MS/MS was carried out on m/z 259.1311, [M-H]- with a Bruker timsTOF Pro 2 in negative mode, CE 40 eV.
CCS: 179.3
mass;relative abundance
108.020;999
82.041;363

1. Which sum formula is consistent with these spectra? C12H16N6O
2. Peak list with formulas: 108.020 C4H2N3O-; 82.041 C3H4N3-
3. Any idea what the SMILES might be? CC(C1CC1)n1nccc1NC(=O)Nc1cc[nH]n1
